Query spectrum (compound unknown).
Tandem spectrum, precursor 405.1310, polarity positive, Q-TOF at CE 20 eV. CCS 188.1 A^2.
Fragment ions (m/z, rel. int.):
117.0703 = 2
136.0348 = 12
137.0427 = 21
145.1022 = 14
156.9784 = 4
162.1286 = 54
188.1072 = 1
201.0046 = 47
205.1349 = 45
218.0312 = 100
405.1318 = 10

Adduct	[M+H]+
Neutral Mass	404.1228
Precursor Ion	C20H25N2O3S2+
Fragments	218.0312 C8H12NO2S2+; 205.1349 C12H17N2O+; 201.0046 C8H9O2S2+; 162.1286 C11H16N+; 156.9784 C6H5OS2+; 145.1022 C11H13+; 137.0427 C8H9S+; 136.0348 C8H8S+
Formula	C20H24N2O3S2
Smiles	Cc1ccccc1C1(CNC(=O)NC2CC(C)S(=O)(=O)c3sccc32)CC1
